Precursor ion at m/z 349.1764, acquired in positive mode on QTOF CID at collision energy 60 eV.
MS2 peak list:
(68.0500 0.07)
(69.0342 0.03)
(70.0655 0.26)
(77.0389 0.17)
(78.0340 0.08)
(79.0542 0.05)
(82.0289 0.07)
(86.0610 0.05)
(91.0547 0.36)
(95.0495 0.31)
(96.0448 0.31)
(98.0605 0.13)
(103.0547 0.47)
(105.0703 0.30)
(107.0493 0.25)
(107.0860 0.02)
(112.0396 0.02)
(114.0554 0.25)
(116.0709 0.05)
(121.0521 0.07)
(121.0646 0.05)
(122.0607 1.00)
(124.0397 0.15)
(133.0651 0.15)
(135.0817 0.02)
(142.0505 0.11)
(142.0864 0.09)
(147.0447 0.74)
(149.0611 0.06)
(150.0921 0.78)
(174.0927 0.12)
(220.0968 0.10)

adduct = [M+H]+
precursor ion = C18H25N2O5+
diagnostic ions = 91.0547 = benzyl/tropylium; 77.0389 = phenyl; 70.0655 = pyrrolinium (proline/pyrrolidine immonium)
formula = C18H24N2O5
rdbe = 8
groups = carboxylic acid, amide, benzene ring, pyrrolidine
name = 1-[3-acetamido-3-(2-ethoxyphenyl)propanoyl]pyrrolidine-3-carboxylic acid
smiles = CCOc1ccccc1C(CC(=O)N1CCC(C(=O)O)C1)NC(C)=O
